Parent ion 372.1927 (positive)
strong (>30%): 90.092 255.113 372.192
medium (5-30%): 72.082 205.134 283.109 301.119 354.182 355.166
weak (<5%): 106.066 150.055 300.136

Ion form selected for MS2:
[M+H]+
Formula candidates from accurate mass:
C20H25N3O4 (+2.5 ppm), C20H25F4NO (-4.9 ppm), C15H31FNO6P (-5.1 ppm); 57 CHNOPSFCl formulas within 10 ppm
Composition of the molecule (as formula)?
C20H25N3O4
Assigned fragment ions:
301.119 C16H17N2O4+; 283.109 C16H15N2O3+; 255.113 C15H15N2O2+; 205.134 C12H17N2O+; 90.092 C4H12NO+
Enter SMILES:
CCC(CO)NC(=O)Cc1ccc(NC(=O)c2coc(C3CCC3)n2)cc1
Instrument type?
Bruker timsTOF Pro 2
Which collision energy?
20 eV
Collision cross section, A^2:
203.1
